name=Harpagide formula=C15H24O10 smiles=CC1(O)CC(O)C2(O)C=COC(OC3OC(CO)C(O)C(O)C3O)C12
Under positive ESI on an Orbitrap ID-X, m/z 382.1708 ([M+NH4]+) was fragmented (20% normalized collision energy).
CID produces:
mz,intensity
121.0648,2
149.0598,7
167.0705,100
185.0813,2
